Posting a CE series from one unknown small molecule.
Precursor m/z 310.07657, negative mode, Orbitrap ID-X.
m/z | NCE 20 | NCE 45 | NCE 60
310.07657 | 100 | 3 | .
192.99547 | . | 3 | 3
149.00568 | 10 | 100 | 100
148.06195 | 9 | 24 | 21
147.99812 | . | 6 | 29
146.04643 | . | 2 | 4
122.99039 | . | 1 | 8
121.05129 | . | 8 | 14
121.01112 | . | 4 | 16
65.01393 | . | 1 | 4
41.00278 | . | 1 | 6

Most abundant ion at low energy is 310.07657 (C15H12N5OS-); at high energy it is 149.00568 (C8H5OS-).
1. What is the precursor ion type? [M-H]-
2. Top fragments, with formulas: 149.00568 C8H5OS-; 148.06195 C6H6N5-; 121.05129 C5H5N4-; 121.01112 C7H5S-
3. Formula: C15H13N5OS
4. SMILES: Cn1ncc2c(NCc3cc(-c4ccoc4)cs3)ncnc21
